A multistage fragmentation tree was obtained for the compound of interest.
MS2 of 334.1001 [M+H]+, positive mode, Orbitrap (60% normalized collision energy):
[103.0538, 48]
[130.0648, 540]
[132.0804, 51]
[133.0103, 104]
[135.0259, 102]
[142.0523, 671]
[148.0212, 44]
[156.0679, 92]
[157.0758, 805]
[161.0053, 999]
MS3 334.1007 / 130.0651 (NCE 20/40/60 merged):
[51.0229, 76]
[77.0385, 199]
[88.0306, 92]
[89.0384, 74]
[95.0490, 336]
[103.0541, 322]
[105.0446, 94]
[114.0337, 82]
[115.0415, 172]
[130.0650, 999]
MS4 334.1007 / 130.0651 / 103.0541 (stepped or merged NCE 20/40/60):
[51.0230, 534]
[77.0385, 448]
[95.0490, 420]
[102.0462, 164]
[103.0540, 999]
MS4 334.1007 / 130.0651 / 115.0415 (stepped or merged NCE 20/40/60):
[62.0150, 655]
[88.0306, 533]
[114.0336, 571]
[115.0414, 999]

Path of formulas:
C19H16N3OS+, minus C10H8N2OS gives C9H8N+, minus CHN gives C8H7+
C19H16N3OS+, minus C10H8N2OS gives C9H8N+, minus CH3 gives C8H5N+
Formula: C19H15N3OS
Smiles: Cc1[nH]c2ccccc2c1C=NNC(=O)c1csc2ccccc12
